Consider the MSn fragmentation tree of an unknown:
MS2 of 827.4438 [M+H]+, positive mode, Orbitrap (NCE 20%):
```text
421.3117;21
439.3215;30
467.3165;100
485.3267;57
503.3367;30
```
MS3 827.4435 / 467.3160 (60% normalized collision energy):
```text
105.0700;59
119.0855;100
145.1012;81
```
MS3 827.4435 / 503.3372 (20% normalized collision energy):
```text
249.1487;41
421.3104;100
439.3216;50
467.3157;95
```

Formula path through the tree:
C42H67O16+, minus C12H24O12 gives C30H43O4+
C42H67O16+, minus C12H20O10 gives C30H47O6+
What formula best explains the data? C42H66O16
Canonical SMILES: CC1(C)CCC2(C(=O)OC3OC(COC4OC(CO)C(O)C(O)C4O)C(O)C(O)C3O)CCC3(C)C(=CCC4C5(C)CCC(O)C(C)(C(=O)O)C5CCC43C)C2C1O
